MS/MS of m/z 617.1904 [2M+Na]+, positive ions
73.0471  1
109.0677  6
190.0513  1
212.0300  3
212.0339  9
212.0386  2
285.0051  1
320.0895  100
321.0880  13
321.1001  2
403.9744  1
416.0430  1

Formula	C17H15NO4
Fragments	320.0895 C17H15NNaO4+, 212.0300 C10H7NNaO3+
Smiles	Cc1ccc(C(C)NC(=O)c2cc(=O)c3ccccc3o2)o1
Instrument	Bruker timsTOF Pro 2
Collision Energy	40 eV
Ccs	226.6
